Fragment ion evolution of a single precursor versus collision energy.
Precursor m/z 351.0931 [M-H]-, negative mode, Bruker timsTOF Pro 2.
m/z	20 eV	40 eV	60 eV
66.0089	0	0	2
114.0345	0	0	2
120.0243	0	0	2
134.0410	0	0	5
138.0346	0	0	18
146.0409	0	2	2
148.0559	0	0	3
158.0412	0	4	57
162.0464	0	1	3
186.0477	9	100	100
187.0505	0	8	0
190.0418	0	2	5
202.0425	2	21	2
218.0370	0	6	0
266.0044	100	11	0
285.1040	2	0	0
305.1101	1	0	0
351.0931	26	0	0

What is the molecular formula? C15H17FN4O3S
Which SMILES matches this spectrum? O=C(CS(=O)(=O)c1nnc(-c2ccccc2F)[nH]1)N1CCCCC1
